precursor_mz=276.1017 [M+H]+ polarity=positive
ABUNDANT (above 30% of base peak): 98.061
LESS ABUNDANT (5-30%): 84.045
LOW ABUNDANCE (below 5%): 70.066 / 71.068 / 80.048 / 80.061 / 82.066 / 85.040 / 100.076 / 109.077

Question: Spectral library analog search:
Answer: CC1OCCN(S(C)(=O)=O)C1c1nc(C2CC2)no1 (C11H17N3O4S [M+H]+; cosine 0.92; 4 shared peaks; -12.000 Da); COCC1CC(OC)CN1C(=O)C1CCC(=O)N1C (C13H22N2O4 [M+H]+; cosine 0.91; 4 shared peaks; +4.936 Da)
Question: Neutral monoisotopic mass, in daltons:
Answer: 275.0940
Question: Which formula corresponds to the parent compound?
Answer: C10H17N3O4S
Question: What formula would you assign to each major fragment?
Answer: 100.076 C5H10NO+, 98.061 C5H8NO+, 84.045 C4H6NO+
Question: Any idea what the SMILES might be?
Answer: CCS(=O)(=O)N1CCOC(C)C1c1nc(C)no1
Question: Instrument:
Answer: Bruker timsTOF Pro 2
Question: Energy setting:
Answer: 60 eV
Question: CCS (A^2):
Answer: 153.3
